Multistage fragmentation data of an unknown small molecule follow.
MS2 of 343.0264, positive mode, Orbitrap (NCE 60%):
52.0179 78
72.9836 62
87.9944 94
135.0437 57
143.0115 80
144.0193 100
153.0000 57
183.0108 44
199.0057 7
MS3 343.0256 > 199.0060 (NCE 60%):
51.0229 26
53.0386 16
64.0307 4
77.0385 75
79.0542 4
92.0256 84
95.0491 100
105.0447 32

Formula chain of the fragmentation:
C12H12ClN4O4S+ -(C4H5ClN4)-> C8H7O4S+
- What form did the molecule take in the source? [M+H]+
- From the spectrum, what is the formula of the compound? C12H11ClN4O4S
- Assigned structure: COC(=O)c1ccccc1S(=O)(=O)NNc1ccc(Cl)nn1
